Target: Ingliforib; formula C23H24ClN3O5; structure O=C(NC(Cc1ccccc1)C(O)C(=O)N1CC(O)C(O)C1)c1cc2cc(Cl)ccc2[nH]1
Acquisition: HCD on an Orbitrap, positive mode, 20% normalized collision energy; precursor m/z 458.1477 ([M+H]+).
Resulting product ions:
{"peakList": [[104.0702,100],[327.0898,52],[132.0805,14],[178.0056,11],[355.0842,9],[281.1497,6],[440.1378,6],[120.0804,6]]}
